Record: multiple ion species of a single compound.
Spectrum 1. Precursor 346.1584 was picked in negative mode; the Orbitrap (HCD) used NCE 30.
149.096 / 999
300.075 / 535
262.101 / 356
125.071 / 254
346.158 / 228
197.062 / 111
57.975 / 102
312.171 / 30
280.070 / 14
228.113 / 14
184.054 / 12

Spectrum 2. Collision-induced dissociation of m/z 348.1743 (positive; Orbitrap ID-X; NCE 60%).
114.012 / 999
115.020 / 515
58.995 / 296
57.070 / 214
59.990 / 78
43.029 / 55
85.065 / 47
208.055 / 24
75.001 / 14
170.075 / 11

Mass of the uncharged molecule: 347.1657 from 346.1584 as [M-H]-; 347.1670 from 348.1743 as [M+H]+.
{"formula": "C18H25N3O2S", "fragments": "from the [M+H]+ precursor, 114.012 C3H4N3S+; 85.065 C5H9O+; 57.070 C4H9+", "name": "N-{5-[(4-tert-butylphenoxy)methyl]-1,3,4-thiadiazol-2-yl}pentanamide", "smiles": "N(C(=O)CCCC)c1nnc(COc2ccc(C(C)(C)C)cc2)s1"}
